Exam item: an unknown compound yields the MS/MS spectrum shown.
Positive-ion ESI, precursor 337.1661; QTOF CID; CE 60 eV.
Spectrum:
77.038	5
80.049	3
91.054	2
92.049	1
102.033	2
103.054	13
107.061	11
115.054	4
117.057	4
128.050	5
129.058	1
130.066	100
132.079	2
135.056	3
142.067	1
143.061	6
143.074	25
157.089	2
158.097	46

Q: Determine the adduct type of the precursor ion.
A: [M+H]+
Q: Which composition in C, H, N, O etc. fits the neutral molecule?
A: C19H20N4O2
Q: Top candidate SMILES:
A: CCn1cc(CC(=O)Nc2ccc(NC(N)=O)cc2)c2ccccc21
